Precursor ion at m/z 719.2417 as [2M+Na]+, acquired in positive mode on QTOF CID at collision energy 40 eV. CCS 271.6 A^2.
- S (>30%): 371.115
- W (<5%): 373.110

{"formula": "C16H20N4O3S", "name": "1-(2,3-dihydro-1-benzofuran-5-sulfonyl)-4-(5-methyl-1H-1,2,4-triazol-3-yl)piperidine", "smiles": "c1(C2CCN(S(=O)(=O)c3ccc4c(c3)CCO4)CC2)n[nH]c(C)n1"}
